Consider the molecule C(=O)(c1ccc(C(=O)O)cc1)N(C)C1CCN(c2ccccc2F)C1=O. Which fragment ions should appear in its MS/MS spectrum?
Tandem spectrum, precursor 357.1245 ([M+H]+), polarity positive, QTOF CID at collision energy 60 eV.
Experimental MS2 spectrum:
[
65.039: 33
75.023: 7 [C6H3+]
77.038: 8 [C6H5+]
93.034: 19 [C6H5O+]
103.018: 10 [C7H3O+]
121.029: 100
124.056: 22 [C7H7FN+]
149.024: 67
149.036: 10
]
Collision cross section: 184.6
